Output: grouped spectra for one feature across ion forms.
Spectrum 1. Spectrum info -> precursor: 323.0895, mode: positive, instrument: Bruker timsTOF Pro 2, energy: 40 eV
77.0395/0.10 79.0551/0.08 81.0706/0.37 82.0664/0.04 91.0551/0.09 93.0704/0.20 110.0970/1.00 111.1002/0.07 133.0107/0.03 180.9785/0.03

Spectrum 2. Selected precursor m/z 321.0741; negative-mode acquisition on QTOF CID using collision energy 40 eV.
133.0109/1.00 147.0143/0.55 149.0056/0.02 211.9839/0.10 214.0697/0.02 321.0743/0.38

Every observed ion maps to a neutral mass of 322.0822 from 323.0895 as [M+H]+; 322.0814 from 321.0741 as [M-H]-.
Determine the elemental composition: C15H18N2O2S2. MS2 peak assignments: from the [M-H]- precursor, 211.9839 C8H6NO2S2-, 133.0109 C8H5S-. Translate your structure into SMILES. c1cccc2cc(S(=O)(=O)NC34CCCC3CNC4)sc12.
